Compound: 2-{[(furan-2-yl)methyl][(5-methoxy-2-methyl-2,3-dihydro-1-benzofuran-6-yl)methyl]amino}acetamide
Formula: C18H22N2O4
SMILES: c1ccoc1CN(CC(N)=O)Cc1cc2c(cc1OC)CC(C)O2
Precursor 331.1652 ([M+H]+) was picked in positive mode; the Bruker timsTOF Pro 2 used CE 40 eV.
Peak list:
(91.0547,12) C7H7+; (105.0704,2) C8H9+; (107.0497,3) C7H7O+; (117.0709,3) C9H9+
(119.0496,9) C8H7O+; (119.0863,9) C9H11+; (121.0654,18) C8H9O+; (147.0810,69) C10H11O+
(149.0967,10) C10H13O+; (175.0780,3) C11H11O2+; (177.0916,100) C11H13O2+
